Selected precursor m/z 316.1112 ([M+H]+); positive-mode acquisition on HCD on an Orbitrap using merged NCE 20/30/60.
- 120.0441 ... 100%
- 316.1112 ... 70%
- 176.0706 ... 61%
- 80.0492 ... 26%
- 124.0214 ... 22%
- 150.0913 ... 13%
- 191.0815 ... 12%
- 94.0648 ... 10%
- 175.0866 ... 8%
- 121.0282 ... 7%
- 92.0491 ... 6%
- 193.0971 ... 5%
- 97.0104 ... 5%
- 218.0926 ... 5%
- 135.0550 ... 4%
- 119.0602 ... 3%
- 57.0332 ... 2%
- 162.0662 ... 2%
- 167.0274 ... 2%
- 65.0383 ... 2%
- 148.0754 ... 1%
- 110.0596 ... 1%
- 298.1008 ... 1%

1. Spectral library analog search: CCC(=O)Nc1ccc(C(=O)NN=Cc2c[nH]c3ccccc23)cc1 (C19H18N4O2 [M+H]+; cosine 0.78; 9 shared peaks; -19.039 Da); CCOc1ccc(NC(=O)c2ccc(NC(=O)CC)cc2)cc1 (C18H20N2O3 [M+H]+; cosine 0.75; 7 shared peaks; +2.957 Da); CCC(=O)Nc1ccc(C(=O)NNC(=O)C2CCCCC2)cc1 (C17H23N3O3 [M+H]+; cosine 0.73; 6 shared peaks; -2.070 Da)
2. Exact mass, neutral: 315.1041
3. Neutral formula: C16H17N3O2S
4. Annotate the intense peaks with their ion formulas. 191.0815 C10H11N2O2+; 176.0706 C10H10NO2+; 175.0866 C10H11N2O+; 150.0913 C9H12NO+; 124.0214 C6H6NS+; 120.0441 C7H6NO+; 94.0648 C6H8N+; 92.0491 C6H6N+
5. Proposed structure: CCC(=O)Nc1ccc(C(=O)NN=Cc2sccc2C)cc1
